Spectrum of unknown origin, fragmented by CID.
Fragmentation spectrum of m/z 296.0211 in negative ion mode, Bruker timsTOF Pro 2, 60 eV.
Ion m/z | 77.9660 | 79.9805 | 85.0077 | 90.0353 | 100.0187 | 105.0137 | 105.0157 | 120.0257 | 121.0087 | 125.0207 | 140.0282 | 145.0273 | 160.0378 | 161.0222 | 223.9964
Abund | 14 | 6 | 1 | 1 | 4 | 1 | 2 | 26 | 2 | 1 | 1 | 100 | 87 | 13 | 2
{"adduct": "[M-H]-", "formula": "C10H10F3NO4S", "groups": "carboxylic acid, sulfonamide, benzene ring, trifluoromethyl", "smiles": "CC(NS(=O)(=O)c1cccc(C(F)(F)F)c1)C(=O)O", "name": "2-[3-(trifluoromethyl)benzenesulfonamido]propanoic acid"}
